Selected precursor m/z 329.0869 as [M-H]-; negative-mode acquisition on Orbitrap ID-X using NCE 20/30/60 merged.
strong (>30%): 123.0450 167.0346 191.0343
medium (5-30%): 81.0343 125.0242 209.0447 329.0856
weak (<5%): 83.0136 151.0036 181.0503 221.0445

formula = C14H18O9
fragments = 209.0447 C10H9O5-, 191.0343 C10H7O4-, 181.0503 C9H9O4-, 167.0346 C8H7O4-, 125.0242 C6H5O3-, 123.0450 C7H7O2-, 83.0136 C4H3O2-, 81.0343 C5H5O-
class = Organooxygen compounds / Carbohydrates and carbohydrate conjugates
np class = Polyketides > Phloroglucinols > Acyl phloroglucinols
groups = ketone; phenol; alcohol; glycoside; benzene ring
smiles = CC(=O)c1c(O)cc(OC2OC(CO)C(O)C(O)C2O)cc1O
name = Phloracetophenone 4'-O-glucoside
